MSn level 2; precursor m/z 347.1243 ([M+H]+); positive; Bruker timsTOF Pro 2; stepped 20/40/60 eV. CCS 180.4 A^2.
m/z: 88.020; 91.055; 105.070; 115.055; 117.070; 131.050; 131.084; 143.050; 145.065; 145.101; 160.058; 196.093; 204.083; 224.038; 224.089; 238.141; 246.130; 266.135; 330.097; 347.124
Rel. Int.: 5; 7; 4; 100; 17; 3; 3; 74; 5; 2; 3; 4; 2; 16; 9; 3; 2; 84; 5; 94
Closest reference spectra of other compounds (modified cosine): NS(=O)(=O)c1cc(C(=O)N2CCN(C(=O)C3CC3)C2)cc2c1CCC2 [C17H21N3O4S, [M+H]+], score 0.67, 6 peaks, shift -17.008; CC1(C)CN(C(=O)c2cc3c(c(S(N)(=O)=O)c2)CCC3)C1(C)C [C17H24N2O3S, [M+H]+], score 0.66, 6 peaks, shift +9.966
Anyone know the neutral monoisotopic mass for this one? 346.1163
Composition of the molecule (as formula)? C15H20F2N2O3S
From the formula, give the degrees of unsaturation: 6
Contained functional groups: amide, sulfonamide, benzene ring
Deduced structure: CCCN(CC(F)F)C(=O)c1cc2c(c(S(N)(=O)=O)c1)CCC2
